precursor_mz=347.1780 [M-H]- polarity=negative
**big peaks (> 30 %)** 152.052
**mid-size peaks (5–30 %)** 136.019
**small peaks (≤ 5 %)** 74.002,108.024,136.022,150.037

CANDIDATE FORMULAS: C19H25FN2O3 (+1.0 ppm), C16H26F2N2O4 (-2.3 ppm), C22H24N2O2 (+4.3 ppm), C14H28N4O4S (+6.2 ppm); 38 CHNOPSFCl formulas within 10 ppm
FORMULA: C19H25FN2O3
SMILES: CC(CC(=O)N1CCOc2ccc(F)cc21)NC(=O)C1CCCCC1
NAME: N-[4-(6-fluoro-3,4-dihydro-2H-1,4-benzoxazin-4-yl)-4-oxobutan-2-yl]cyclohexanecarboxamide
INSTRUMENT: Bruker timsTOF Pro 2
COLLISION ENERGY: 20/40/60 eV combined
CCS: 182.2
